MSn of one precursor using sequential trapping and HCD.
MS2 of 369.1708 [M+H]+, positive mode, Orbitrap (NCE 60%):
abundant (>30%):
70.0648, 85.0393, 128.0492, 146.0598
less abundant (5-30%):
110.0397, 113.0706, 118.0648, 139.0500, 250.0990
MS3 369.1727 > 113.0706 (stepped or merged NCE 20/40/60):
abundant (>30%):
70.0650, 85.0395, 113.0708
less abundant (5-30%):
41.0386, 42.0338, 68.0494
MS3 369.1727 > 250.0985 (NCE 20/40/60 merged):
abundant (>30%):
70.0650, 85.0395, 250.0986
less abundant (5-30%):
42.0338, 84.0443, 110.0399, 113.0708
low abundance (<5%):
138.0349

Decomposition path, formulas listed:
C20H22FN4O2+ -(C15H13FN2O)-> C5H9N2O+
C20H22FN4O2+ -(C8H9N)-> C12H13FN3O2+
1. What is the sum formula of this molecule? C20H21FN4O2
2. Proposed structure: O=C(Nc1ccc(F)cc1)NC1CCN(C(=O)N2CCc3ccccc32)C1
